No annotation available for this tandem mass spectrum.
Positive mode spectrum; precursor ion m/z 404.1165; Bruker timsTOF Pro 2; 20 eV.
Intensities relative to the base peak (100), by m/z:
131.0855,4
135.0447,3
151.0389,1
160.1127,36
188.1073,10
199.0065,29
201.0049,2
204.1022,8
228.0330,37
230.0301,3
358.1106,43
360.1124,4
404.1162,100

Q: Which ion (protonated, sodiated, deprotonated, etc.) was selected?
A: [M+H]+
Q: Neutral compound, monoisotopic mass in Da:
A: 403.1090
Q: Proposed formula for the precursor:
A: C20H22NO6S+
Q: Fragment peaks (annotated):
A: 358.1106 C19H20NO4S+, 228.0330 C9H10NO4S+, 204.1022 C12H14NO2+, 199.0065 C8H7O4S+, 188.1073 C12H14NO+, 160.1127 C11H14N+, 135.0447 C8H7O2+, 131.0855 C10H11+
Q: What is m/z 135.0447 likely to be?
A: C8H7O2+
Q: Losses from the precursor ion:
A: CH2O2 (formic acid (or H2O + CO)) to 358.1106
Q: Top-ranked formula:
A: C20H21NO6S
Q: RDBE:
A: 11
Q: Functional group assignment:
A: carboxylic acid, sulfonamide, benzene ring, piperidine
Q: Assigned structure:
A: O=C(O)C1(c2ccccc2)CCN(S(=O)(=O)c2ccc3c(c2)OCCO3)CC1
Q: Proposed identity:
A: 1-(2,3-dihydro-1,4-benzodioxine-6-sulfonyl)-4-phenylpiperidine-4-carboxylic acid
